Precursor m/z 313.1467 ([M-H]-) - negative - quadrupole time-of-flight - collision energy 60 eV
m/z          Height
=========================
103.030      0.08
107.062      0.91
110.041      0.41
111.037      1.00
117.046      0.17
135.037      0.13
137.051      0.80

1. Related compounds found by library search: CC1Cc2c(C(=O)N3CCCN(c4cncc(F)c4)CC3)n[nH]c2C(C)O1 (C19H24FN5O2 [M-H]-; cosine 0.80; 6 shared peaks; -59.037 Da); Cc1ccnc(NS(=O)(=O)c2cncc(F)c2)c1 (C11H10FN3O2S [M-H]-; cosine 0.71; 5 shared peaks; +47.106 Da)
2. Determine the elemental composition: C17H19FN4O
3. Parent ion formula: C17H18FN4O-
4. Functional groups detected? amide, pyridine, piperidine, aryl fluoride
5. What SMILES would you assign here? Cc1ccc(NC(=O)C2CCCN(c3ccc(F)cn3)C2)nc1
6. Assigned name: 1-(5-fluoropyridin-2-yl)-N-(5-methylpyridin-2-yl)piperidine-3-carboxamide
